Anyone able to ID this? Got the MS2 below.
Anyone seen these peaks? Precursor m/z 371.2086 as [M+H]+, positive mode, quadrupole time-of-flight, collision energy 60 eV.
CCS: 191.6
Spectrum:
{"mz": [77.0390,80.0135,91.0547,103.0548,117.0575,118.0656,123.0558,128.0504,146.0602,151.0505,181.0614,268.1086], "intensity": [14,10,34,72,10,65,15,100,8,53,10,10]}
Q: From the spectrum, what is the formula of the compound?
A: C20H26N4O3
Q: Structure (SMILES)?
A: c1cccc(C(CNC(=O)c2ccc(=O)n(CCOC)n2)N2CCCC2)c1
Q: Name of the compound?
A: 1-(2-methoxyethyl)-6-oxo-N-[2-phenyl-2-(pyrrolidin-1-yl)ethyl]-1,6-dihydropyridazine-3-carboxamide
